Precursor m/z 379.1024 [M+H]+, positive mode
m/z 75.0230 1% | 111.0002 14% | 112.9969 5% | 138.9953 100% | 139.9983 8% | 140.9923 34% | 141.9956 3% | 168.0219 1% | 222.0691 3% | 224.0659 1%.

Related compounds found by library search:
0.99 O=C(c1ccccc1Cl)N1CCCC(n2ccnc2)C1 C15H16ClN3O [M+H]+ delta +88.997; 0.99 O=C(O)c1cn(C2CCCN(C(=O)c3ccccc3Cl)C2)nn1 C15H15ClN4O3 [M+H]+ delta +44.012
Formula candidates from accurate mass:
C19H17ClF2N2O2 (+1.2 ppm), C14H22F4O3S2 (+1.3 ppm), C11H15F5N4O5 (-3.0 ppm), C11H14F3N8O2P (+5.8 ppm), C12H16F2N6O4S (+7.8 ppm); 156 CHNOPSFCl formulas within 10 ppm
Neutral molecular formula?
C19H17ClF2N2O2
Annotated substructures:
amide; benzene ring; piperidine; aryl fluoride; aryl chloride
Suggested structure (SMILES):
O=C(Nc1cc(F)ccc1F)C1CCCN(C(=O)c2ccc(Cl)cc2)C1
Which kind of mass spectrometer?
Bruker timsTOF Pro 2
CE:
40 eV
Collision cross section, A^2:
189.9
